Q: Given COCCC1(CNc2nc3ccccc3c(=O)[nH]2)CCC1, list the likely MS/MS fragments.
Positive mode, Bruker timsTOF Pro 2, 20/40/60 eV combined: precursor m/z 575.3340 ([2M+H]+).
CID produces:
95.0856 6 C7H11+
162.0669 19 C8H8N3O+
256.1448 5 C15H18N3O+
288.1712 100 C16H22N3O2+
